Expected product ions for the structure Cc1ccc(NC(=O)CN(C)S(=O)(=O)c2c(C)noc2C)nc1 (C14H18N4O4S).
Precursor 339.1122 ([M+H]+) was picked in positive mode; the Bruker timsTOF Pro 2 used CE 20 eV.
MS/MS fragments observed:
109.0766[6] 135.0559[3] 149.0714[18] 160.0067[9] 178.0980[18] 179.1056[28] 203.0489[44] 339.1128[100]
